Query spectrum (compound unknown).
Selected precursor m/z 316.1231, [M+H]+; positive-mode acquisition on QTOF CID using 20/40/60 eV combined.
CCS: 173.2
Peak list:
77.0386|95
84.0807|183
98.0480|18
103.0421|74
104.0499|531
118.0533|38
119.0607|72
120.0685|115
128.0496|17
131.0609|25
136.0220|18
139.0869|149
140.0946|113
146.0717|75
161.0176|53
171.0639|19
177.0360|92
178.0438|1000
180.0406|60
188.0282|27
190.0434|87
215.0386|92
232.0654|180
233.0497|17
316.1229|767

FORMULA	C15H17N5OS
SMILES	CC(C)Cc1nc(CSc2nnc(-c3ccccc3)[nH]2)no1
